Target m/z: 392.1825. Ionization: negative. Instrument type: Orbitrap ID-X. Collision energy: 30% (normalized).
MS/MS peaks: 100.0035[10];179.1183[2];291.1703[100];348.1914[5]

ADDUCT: [M-H]-
FORMULA: C19H27N3O6
FRAGMENTS: 348.1914 C18H26N3O4-; 291.1703 C16H23N2O3-; 100.0035 C3H2NO3-
RDBE: 8
SMILES: O=C(O)CNC(=O)C1C(=O)N(C2CCCCC2)C(=O)N(C2CCCCC2)C1=O
NAME: Daprodustat
